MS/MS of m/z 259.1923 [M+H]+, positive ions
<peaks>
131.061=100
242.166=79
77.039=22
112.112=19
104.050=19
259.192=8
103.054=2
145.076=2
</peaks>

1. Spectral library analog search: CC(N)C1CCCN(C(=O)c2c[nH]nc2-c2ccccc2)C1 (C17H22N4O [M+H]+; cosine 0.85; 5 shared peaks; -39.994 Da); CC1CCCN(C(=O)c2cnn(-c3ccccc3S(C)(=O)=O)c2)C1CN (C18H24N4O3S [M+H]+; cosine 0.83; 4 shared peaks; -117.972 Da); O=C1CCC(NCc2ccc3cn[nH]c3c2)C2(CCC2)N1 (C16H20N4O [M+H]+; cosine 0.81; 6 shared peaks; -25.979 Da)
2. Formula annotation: C15H22N4
3. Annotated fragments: 242.166 C15H20N3+, 131.061 C8H7N2+, 77.039 C6H5+
4. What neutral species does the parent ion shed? H3N (ammonia) to 242.166
5. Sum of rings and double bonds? 7
6. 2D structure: NC1CCCCCN(Cc2n[nH]c3ccccc23)C1
7. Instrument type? Bruker timsTOF Pro 2
8. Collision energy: stepped 20/40/60 eV
9. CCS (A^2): 160.8
